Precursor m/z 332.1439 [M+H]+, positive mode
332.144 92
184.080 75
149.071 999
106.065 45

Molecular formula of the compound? C17H21N3O2S
Which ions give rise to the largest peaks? 184.080 C9H14NOS+, 149.071 C8H9N2O+, 106.065 C7H8N+
Deduced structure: CC1CN(C(=O)NCc2cccc(C)n2)CC(c2ccsc2)O1
Instrument: Bruker timsTOF Pro 2
CE: 20 eV
CCS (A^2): 183.1
